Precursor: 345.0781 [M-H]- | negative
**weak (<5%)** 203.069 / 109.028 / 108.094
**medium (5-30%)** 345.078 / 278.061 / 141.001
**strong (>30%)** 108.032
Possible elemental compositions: C14H11F5N4O (+0.2 ppm), C14H14N6O3S (+1.6 ppm), C15H19FO6S (-9.4 ppm); 109 CHNOPSFCl formulas within 10 ppm. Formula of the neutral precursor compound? C14H14N6O3S. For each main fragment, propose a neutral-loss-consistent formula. 278.061 C12H12N3O3S-; 141.001 C6H5O2S-; 108.032 C3H2N5-. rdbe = 11. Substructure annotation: sulfonamide, benzene ring, pyrrolidine. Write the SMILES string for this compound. c1cccc(S(=O)(=O)N2CCCC2c2nc(-c3c[nH]nn3)no2)c1. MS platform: Bruker timsTOF Pro 2. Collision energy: 20 eV. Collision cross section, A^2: 173.3.
